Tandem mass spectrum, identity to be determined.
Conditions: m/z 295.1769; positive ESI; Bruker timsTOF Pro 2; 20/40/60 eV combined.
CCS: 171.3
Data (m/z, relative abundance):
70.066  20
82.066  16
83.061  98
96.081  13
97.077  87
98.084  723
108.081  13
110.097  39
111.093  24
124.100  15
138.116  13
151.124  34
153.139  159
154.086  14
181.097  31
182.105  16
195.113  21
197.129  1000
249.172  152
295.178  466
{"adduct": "[M+H]+", "formula": "C14H22N4O3", "name": "2-cyclopropyl-2-{4-[(5-ethyl-1,2,4-oxadiazol-3-yl)methyl]piperazin-1-yl}acetic acid", "smiles": "C(C(=O)O)(C1CC1)N1CCN(Cc2noc(CC)n2)CC1"}
